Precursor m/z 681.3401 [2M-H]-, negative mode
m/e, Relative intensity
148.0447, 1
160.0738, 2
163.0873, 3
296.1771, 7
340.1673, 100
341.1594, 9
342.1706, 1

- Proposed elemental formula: C19H23N3O3
- Write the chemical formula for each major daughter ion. 340.1673 C19H22N3O3-; 296.1771 C18H22N3O-; 163.0873 C9H11N2O-
- Write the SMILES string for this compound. Cc1nn(C)c(C)c1C(C)C(=O)N1CCc2cccc(C(=O)O)c2C1
- Which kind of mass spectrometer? Bruker timsTOF Pro 2
- Collision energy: stepped 20/40/60 eV
- CCS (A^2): 263.4
